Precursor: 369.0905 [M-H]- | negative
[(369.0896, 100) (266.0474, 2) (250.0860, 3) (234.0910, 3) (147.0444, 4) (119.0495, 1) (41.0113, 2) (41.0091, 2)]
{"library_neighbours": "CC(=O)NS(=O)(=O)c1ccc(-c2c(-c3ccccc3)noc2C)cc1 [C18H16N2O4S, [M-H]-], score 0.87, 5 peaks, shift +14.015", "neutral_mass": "370.0987", "candidate_formulas": "C22H14F4O (-0.8 ppm), C11H14N8O7 (-2.1 ppm), C19H18N2O4S (-2.6 ppm), C12H23F4O4PS (-3.5 ppm); 70 CHNOPSFCl formulas within 5 ppm", "formula": "C19H18N2O4S", "class": "Benzenesulfonamides", "groups": "amide, sulfonamide, benzene ring", "name": "Parecoxib", "smiles": "c1cccc(-c2noc(C)c2-c2ccc(S(=O)(=O)NC(=O)CC)cc2)c1", "instrument": "Orbitrap ID-X", "collision_energy": "20% (normalized)"}
